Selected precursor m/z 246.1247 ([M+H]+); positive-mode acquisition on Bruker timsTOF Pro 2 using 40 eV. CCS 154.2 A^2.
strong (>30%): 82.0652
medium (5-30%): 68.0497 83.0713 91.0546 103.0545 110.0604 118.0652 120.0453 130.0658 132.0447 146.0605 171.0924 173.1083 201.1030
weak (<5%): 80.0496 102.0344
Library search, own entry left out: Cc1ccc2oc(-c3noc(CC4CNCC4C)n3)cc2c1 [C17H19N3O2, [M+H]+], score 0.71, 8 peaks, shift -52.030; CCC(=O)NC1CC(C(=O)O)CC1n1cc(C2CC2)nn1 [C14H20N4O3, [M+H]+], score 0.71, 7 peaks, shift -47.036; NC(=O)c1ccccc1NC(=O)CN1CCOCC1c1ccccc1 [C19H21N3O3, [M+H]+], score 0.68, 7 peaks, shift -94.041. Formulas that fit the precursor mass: C10H16FN3O3 (-0.6 ppm), C11H20NO3P (-2.7 ppm), C13H15N3O2 (+4.1 ppm), C10H19ClF3N (+6.6 ppm); 11 CHNOPSFCl formulas within 10 ppm. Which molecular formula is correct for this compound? C13H15N3O2. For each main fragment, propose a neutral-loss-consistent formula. 201.1030 C12H13N2O+, 146.0605 C9H8NO+, 130.0658 C9H8N+, 120.0453 C7H6NO+, 103.0545 C8H7+, 91.0546 C7H7+, 82.0652 C5H8N+, 68.0497 C4H6N+. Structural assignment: N#Cc1ccccc1OCCNC1(C(N)=O)CC1. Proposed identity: 1-{[2-(2-cyanophenoxy)ethyl]amino}cyclopropane-1-carboxamide.
